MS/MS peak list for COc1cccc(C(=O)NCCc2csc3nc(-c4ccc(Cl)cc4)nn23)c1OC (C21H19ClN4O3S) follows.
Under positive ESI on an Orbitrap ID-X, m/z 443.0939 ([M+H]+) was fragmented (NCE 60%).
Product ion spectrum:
79.054[3],
95.049[4],
121.028[4],
122.036[28],
150.031[6],
165.055[100],
168.042[7],
262.020[12]
